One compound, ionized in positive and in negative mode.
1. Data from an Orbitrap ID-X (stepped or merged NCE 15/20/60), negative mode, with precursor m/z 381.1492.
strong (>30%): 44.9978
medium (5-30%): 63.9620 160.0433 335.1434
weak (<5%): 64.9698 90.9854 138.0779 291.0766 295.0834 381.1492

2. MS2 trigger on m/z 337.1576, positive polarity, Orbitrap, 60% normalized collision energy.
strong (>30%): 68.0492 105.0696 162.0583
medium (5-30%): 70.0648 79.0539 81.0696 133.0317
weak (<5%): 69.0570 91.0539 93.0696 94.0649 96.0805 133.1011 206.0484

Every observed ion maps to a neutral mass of 336.1510 from 381.1492 as [M+HCOO]-; 336.1503 from 337.1576 as [M+H]+.
Assigned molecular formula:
C17H24N2O3S
Annotated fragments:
from the [M+H]+ precursor, 162.0583 C6H12NO2S+; 105.0696 C8H9+; 81.0696 C6H9+; 79.0539 C6H7+; 68.0492 C4H6N+
Report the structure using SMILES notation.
C12CN(C(=O)NCc3ccccc3C(C)C)CC1CCS2(=O)=O
